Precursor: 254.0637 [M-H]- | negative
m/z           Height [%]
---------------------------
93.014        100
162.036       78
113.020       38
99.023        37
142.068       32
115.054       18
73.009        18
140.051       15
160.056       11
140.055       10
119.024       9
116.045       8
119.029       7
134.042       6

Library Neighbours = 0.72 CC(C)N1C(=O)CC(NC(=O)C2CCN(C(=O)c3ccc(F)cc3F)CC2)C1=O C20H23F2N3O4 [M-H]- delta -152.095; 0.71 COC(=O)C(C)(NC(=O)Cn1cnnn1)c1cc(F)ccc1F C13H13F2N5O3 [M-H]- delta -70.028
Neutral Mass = 255.0707
Candidate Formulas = C12H11F2NO3 (+1.1 ppm), C10H13F4NS (+1.9 ppm), C9H18ClNO3S (+5.4 ppm), C6H14ClN5O4 (-9.6 ppm); 18 CHNOPSFCl formulas within 10 ppm
Formula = C12H11F2NO3
Fragments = 162.036 C9H5FNO-, 160.056 C10H7FN-, 113.020 C6H3F2-, 93.014 C6H2F-, 73.009 C6H-
Smiles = C1CCC(C(=O)O)N1C(=O)c1cccc(F)c1F
Name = (2R)-1-(2,3-difluorobenzoyl)pyrrolidine-2-carboxylic acid
Instrument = Bruker timsTOF Pro 2
Collision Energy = 60 eV
Ccs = 244.9
